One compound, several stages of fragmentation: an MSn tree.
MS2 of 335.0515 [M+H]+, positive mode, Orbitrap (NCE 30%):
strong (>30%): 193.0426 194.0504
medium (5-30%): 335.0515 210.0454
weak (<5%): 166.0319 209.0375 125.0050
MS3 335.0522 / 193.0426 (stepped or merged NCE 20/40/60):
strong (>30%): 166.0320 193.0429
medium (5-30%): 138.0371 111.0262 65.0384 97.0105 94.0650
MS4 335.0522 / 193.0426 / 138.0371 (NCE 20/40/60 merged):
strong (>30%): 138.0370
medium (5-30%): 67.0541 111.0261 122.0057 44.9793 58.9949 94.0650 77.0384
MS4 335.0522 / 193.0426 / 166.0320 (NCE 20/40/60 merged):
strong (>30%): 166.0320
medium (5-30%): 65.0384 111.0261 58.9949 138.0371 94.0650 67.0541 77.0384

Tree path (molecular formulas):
C15H15N2O3S2+, minus C6H6O2S gives C9H9N2OS+, minus C2HNO gives C7H8NS+
C15H15N2O3S2+, minus C6H6O2S gives C9H9N2OS+, minus CHN gives C8H8NOS+
FORMULA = C15H14N2O3S2
SMILES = Cc1sc2nc(CS(=O)(=O)c3ccccc3)[nH]c(=O)c2c1C
